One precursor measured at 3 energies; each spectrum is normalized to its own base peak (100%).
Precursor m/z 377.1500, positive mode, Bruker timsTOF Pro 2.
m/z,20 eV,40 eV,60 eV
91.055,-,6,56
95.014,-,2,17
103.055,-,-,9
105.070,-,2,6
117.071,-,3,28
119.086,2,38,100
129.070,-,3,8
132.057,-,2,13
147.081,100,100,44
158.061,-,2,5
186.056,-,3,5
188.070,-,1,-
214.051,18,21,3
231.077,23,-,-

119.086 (C9H11+) becomes the base peak at high energy, while 147.081 (C10H11O+) holds that role at low energy.
{"adduct": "[M+H]+", "fragments": "231.077 C12H11N2O3+; 214.051 C12H8NO3+; 147.081 C10H11O+; 132.057 C9H8O+; 119.086 C9H11+; 117.071 C9H9+; 95.014 C5H3O2+; 91.055 C7H7+", "formula": "C22H20N2O4", "smiles": "Cc1cccc2c1OCCC2NC(=O)c1cccc(NC(=O)c2ccco2)c1", "name": "N-(3-{[(4S)-8-methyl-3,4-dihydro-2H-1-benzopyran-4-yl]carbamoyl}phenyl)furan-2-carboxamide"}
